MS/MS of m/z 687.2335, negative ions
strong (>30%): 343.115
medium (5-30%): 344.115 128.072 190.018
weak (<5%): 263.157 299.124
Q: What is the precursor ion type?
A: [2M-H]-
Q: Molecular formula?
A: C15H21FN2O4S
Q: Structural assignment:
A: O=C(O)C1CCCN(S(=O)(=O)NCCCc2cccc(F)c2)C1
Q: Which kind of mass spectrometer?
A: Bruker timsTOF Pro 2
Q: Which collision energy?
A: 20/40/60 eV combined
Q: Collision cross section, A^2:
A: 248.6
